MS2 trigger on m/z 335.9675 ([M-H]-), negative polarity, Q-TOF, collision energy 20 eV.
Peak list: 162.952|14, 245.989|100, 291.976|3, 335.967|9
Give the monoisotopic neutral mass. 336.9742. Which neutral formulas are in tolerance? C11H2ClF2N7S (-0.4 ppm), C12H10Cl2FNO3S (+1.6 ppm), C10HClFN7O4 (-4.4 ppm), C15H9Cl2NO2S (+5.0 ppm); 88 CHNOPSFCl formulas within 10 ppm. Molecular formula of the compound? C12H10Cl2FNO3S. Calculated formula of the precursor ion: C12H9Cl2FNO3S-. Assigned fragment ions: 245.989 C10H7Cl2FNO-, 162.952 C6H2Cl2F-. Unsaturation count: 7. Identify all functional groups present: carboxylic acid; amide; thioether; benzene ring; aryl fluoride; aryl chloride. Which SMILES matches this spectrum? O=C(NC1(C(=O)O)CCSC1)c1cc(F)c(Cl)cc1Cl. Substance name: 3-(2,4-dichloro-5-fluorobenzamido)thiolane-3-carboxylic acid.
